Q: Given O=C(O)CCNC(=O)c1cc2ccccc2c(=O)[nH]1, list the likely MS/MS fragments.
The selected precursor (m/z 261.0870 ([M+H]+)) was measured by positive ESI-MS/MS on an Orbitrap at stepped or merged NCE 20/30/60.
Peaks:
S [>30%]: 243.0767 / 201.0659 / 190.0498 / 162.0549 / 144.0443 / 89.0383 | M [5-30%]: 261.0870 / 226.0501 / 189.0659 / 171.0554 / 117.0333 / 55.0177 | W [<5%]: 225.0662 / 135.0440
